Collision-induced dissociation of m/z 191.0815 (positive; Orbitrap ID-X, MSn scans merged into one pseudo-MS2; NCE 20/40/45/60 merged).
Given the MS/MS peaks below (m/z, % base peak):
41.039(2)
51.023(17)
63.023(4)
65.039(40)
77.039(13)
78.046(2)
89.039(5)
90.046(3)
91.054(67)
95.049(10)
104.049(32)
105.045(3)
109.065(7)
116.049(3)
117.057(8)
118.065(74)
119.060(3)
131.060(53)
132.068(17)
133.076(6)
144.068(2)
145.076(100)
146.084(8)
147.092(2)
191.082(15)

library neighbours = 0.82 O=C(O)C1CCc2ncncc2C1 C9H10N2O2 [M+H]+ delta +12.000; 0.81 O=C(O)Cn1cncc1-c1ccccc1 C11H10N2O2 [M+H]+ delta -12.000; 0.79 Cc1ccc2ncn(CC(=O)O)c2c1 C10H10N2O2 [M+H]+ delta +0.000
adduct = [M+H]+
candidate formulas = C10H10N2O2 (0.0 ppm), C5H11ClN6 (+4.5 ppm)
formula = C10H10N2O2
fragments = 145.076 C9H9N2+; 132.068 C8H8N2+; 131.060 C8H7N2+
diagnostic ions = 77.039 = phenyl
smiles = Cc1ccc2c(c1)ncn2CC(=O)O
name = 2-(5-methyl-1H-1,3-benzodiazol-1-yl)acetic acid
